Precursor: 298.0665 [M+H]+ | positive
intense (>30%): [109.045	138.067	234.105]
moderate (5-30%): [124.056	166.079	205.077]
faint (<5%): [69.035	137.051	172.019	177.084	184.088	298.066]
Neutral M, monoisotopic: 297.0583
What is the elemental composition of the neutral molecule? C12H12FN3O3S
The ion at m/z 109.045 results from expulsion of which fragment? C5H7N3O3S
In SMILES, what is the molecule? c1cccc(F)c1CS(=O)(=O)Nc1noc(C2CC2)n1
Instrument: Bruker timsTOF Pro 2
Energy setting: 20 eV
